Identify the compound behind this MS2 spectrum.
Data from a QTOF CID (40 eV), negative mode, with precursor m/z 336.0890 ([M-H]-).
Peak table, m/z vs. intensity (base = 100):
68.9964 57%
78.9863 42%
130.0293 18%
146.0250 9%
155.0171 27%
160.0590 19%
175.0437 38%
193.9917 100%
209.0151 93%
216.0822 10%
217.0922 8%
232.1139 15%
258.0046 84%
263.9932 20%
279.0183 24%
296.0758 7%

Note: [M-H]- assumed; M = 336.0890 + 1.0073 = 337.0963 Da.
Exam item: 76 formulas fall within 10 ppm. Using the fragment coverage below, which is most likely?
C14H18F3NO3S +1.0 ppm, 95%
C12H20F5NS2 +1.6 ppm, 88%
C12H15N7O3S +1.7 ppm, 84%
C9H16FN7O4S -1.7 ppm, 91%
C10H17F2N7S2 +2.3 ppm, 83%
A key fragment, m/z 296.0758, matches C14H15FNO3S- derived from C14H18F3NO3S and has no counterpart in C9H16FN7O4S.
Fragment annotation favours C14H18F3NO3S, with a +1.0 ppm error and RDBE of 5.
Annotated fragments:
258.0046 C10H6F2NO3S-, loss of C4H11F
209.0151 C9H7NO3S-, loss of C5H10F3
155.0171 C7H7O2S-, loss of C7H10F3NO
78.9863 CH3O2S-, loss of C13H14F3NO
68.9964 CF3-, loss of C13H17NO3S
With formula C14H18F3NO3S, the structure that explains the spectrum is CC(C)(C)C(NC(=O)c1cccc(S(C)(=O)=O)c1)C(F)(F)F.
